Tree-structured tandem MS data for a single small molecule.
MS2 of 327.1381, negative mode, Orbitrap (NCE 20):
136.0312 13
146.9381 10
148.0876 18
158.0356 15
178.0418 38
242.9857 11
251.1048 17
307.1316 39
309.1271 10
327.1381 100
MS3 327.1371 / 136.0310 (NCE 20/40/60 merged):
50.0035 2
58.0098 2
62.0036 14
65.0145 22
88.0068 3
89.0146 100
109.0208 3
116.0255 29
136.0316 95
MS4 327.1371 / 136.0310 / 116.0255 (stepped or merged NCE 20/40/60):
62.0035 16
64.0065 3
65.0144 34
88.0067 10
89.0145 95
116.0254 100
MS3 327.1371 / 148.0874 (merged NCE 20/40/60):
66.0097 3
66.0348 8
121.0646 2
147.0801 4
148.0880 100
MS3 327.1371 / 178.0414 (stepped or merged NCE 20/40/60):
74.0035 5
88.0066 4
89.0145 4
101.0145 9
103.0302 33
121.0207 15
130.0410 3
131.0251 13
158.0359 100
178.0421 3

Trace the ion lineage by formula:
C16H16FN6O-, minus C10H13N3O gives C6H3FN3-, minus FH gives C6H2N3-
C16H16FN6O-, minus C8H6FN3O gives C8H10N3-
Adduct	[M-H]-
Formula	C16H17FN6O
Smiles	N#Cc1cnc(NCC2CCC(c3nc(C4CC4)n[nH]3)O2)c(F)c1
